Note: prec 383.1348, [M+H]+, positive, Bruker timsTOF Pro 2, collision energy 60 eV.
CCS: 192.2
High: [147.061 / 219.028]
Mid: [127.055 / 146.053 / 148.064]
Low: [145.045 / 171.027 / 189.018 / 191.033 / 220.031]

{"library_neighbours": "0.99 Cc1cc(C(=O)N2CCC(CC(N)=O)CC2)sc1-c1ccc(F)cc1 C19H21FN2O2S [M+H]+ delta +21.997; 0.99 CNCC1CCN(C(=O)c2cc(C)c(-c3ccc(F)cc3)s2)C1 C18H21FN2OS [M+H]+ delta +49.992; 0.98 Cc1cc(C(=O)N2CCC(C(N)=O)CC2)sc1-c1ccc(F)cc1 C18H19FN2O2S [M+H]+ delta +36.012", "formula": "C20H19FN4OS", "fragments": "219.028 C12H8FOS+, 191.033 C11H8FS+", "groups": "amide, benzene ring, piperazine, thiophene, aryl fluoride", "smiles": "Cc1cc(C(=O)N2CCN(c3cnccn3)CC2)sc1-c1ccc(F)cc1", "name": "2-{4-[5-(4-fluorophenyl)-4-methylthiophene-2-carbonyl]piperazin-1-yl}pyrazine"}
